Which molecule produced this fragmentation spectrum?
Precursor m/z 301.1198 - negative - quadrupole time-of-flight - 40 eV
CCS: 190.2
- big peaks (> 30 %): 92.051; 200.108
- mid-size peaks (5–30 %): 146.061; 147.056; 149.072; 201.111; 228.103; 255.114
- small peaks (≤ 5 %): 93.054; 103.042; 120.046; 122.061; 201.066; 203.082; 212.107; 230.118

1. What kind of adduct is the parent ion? [M-H]-
2. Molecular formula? C16H18N2O4
3. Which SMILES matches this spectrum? O=C(O)CNC(=O)c1ccc(NC(=O)C2CC3(CC3)C2)cc1
